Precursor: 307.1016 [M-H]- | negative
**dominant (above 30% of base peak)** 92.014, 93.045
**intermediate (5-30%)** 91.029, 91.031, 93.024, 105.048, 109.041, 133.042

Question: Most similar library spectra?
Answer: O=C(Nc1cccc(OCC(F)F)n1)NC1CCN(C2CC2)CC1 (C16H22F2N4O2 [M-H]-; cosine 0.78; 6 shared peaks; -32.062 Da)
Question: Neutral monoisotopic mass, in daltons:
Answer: 308.1085
Question: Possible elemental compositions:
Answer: C14H14F2N4O2 (+1.3 ppm), C9H17F5N4S (-1.7 ppm), C16H17FO5 (+9.3 ppm), C13H22Cl2N2O2 (+9.9 ppm), C10H10F2N10 (+10.0 ppm); 47 CHNOPSFCl formulas within 10 ppm
Question: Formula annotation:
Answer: C14H14F2N4O2
Question: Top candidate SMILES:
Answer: O=C(NCc1ccncc1)Nc1cccc(OCC(F)F)n1
Question: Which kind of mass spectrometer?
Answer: Bruker timsTOF Pro 2
Question: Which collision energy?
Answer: 60 eV
Question: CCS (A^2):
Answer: 173.1
